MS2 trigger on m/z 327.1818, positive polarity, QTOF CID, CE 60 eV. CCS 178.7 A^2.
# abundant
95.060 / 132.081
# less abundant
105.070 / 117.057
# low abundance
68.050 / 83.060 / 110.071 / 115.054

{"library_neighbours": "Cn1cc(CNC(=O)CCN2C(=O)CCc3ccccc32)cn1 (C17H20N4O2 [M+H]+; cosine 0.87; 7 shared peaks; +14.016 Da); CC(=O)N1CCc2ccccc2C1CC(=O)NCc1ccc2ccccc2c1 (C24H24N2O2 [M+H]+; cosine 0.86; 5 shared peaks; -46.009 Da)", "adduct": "[M+H]+", "formula": "C18H22N4O2", "groups": "amide, benzene ring, imidazole", "smiles": "CC(=O)N1CCc2ccccc2C1CC(=O)NCc1cncn1C"}
